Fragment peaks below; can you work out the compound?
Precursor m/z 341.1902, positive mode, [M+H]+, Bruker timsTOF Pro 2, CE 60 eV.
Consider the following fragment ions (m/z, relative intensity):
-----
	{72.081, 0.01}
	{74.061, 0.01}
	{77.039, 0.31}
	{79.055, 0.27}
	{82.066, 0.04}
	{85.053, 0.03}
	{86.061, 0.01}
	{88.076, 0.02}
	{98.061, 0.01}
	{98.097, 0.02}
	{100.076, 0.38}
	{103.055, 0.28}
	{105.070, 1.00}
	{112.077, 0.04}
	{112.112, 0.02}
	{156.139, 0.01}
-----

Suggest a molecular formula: C17H28N2O3S
Canonical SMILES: Cc1ccc(S(=O)(=O)NCC2CN(CC(C)C)CCO2)cc1C
